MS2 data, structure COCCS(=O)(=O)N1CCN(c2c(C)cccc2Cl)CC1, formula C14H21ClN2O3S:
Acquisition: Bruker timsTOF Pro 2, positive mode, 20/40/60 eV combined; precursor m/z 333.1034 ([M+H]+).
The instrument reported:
+ (below 5%)	209.085 [C11H14ClN2+] 175.123 [C11H15N2+] 153.034 118.065 [C8H8N+] 117.058 [C8H7N+]
++ (5-30%)	210.093 152.027 [C8H7ClN+]
+++ (above 30% of base peak)	333.104 [C14H22ClN2O3S+] 168.058 [C9H11ClN+]
